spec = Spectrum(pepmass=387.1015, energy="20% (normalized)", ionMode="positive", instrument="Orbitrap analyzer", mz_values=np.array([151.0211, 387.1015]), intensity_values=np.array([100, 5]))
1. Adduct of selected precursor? [M+H]+
2. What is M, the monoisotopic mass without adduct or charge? 386.0936
3. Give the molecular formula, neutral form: C19H18N2O5S
4. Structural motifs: amide; carbamate; thioether; benzene ring
5. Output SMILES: CSc1ccccc1C(=O)NCC1CN(c2ccc3c(c2)OCO3)C(=O)O1
